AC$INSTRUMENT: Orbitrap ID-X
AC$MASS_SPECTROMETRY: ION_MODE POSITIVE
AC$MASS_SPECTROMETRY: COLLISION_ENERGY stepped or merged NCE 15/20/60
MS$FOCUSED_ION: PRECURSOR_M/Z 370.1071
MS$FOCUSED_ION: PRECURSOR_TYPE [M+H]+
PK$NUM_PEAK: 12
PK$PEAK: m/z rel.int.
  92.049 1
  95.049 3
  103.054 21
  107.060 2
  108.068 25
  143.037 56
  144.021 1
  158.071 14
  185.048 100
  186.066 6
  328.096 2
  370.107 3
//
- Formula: C18H16ClN5O2
- Please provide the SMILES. CC(=O)Nc1cc(NC(=O)Cc2cnn(-c3ccccc3)n2)ccc1Cl
